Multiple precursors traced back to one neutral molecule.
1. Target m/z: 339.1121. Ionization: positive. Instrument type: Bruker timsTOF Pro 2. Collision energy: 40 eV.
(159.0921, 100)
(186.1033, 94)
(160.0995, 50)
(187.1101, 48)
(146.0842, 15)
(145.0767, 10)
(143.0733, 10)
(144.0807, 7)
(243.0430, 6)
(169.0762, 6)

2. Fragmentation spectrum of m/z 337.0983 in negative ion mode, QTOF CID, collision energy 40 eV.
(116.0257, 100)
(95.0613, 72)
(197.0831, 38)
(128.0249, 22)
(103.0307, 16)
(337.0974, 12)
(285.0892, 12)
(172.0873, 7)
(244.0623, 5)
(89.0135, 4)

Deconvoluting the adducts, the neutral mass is 338.1048 from 339.1121 as [M+H]+, 338.1056 from 337.0983 as [M-H]-.
Suggest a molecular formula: C17H15ClN6
Give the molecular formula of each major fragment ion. from the [M-H]- precursor, 285.0892 C16H9N6-; 128.0249 C7H2N3-; 116.0257 C6H2N3-; 103.0307 C6H3N2-; 95.0613 C5H7N2-
Proposed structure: Cc1cc(C)n(-c2ccc(CNc3ncc(C#N)cc3Cl)cn2)n1
